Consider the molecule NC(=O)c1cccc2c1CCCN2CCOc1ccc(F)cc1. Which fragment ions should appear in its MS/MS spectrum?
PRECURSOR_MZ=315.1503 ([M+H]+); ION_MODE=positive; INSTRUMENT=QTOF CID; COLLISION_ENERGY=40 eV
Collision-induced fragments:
medium [5-30%] at m/z 118.066 [C8H8N+] 130.065 [C9H8N+] 158.061 158.097 [C11H12N+] 159.068 [C10H9NO+] 160.112 [C11H14N+] 175.087 [C10H11N2O+] 176.095 [C10H12N2O+].
tall [above 30% of base peak] at m/z 131.073 [C9H9N+] 132.081 [C9H10N+].
Ion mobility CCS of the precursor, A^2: 177.9
